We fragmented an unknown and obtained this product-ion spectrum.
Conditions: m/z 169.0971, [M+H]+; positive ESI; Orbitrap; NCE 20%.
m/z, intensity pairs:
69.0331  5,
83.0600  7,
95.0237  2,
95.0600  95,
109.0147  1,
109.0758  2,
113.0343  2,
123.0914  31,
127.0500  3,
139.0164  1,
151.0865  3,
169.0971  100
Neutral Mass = 168.0899
Precursor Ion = C8H13N2O2+
Fragments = 151.0865 C8H11N2O+; 123.0914 C7H11N2+; 95.0600 C5H7N2+; 83.0600 C4H7N2+; 69.0331 C4H5O+
Neutral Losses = H2O (water) to 151.0865, CH2O2 (formic acid (or H2O + CO)) to 123.0914
Formula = C8H12N2O2
Rdbe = 4
Groups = carboxylic acid, pyrazole
Name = 2-methyl-3-(1-methyl-1H-pyrazol-4-yl)propanoic acid
Smiles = CC(Cc1cnn(C)c1)C(=O)O
